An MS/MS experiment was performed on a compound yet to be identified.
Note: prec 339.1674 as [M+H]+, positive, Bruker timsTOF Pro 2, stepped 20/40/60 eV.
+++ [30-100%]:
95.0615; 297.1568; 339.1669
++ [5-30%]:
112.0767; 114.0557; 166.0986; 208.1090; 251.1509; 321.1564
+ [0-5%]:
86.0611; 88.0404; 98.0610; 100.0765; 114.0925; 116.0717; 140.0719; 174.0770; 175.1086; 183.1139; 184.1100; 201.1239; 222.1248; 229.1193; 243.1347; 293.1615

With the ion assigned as [M+H]+, the free molecule has mass 339.1674 - 1.0073 = 338.1601.
43 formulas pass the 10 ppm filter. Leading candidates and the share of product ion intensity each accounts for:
C13H27N2O6P -1.6 ppm, 100%
C15H22N4O5 +3.3 ppm, 100%
C13H19FN8O2 -4.1 ppm, 100%
C15H22F4N2O2 -4.8 ppm, 97%
C14H23N6O2P -5.6 ppm, 100%
Fragment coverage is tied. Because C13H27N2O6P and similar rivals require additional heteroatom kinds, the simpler C15H22N4O5 is chosen (+3.3 ppm; RDBE 7).
The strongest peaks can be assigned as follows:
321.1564 C15H21N4O4+, loss of water (H2O)
297.1568 C13H21N4O4+, loss of ketene (C2H2O)
251.1509 C12H19N4O2+, loss of C3H4O3
229.1193 C10H17N2O4+, loss of C5H6N2O
208.1090 C10H14N3O2+, loss of C5H9NO3
166.0986 C8H12N3O+, loss of C7H11NO4
114.0557 C5H8NO2+, loss of C10H15N3O3
112.0767 C6H10NO+, loss of C9H13N3O4
95.0615 C5H7N2+, loss of C10H16N2O5
Final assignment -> 2-[N-({4-[2-(1H-pyrazol-1-yl)propanoyl]morpholin-2-yl}methyl)acetamido]acetic acid, C15H22N4O5, CC(=O)N(CC(=O)O)CC1CN(C(=O)C(C)n2cccn2)CCO1
